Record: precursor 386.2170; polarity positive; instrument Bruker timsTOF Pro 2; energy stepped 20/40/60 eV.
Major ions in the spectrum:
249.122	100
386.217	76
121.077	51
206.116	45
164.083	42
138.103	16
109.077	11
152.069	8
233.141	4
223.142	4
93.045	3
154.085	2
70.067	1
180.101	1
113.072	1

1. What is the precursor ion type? [M+H]+
2. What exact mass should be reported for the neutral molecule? 385.2089
3. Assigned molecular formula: C18H26F3N5O
4. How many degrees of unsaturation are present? 7
5. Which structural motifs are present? tertiary amine, urea, piperidine, trifluoromethyl
6. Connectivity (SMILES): Cc1cncc(CCNC(=O)NC2CC(N3CCC(C(F)(F)F)CC3)C2)n1
7. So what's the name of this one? 1-[2-(6-methylpyrazin-2-yl)ethyl]-3-{3-[4-(trifluoromethyl)piperidin-1-yl]cyclobutyl}urea
